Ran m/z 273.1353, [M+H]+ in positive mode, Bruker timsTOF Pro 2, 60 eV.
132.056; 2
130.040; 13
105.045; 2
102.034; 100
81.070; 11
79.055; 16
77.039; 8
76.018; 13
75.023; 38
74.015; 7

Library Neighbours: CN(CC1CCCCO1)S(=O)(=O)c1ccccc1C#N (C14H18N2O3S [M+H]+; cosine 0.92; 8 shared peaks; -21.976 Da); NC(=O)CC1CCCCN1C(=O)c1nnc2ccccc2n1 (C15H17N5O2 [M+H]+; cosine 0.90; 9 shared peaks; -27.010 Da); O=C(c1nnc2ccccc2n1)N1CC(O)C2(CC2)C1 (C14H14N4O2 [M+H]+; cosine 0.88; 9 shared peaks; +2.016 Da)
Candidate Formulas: C8H22Cl2N6 (-1.0 ppm), C14H16N4O2 (+2.6 ppm), C14H24OS2 (+4.3 ppm), C13H20O6 (+7.5 ppm); 20 CHNOPSFCl formulas within 10 ppm
Formula: C14H16N4O2
Groups: amide, alcohol, benzene ring
Smiles: C1(CNC(=O)c2nnc3ccccc3n2)CCCC1O
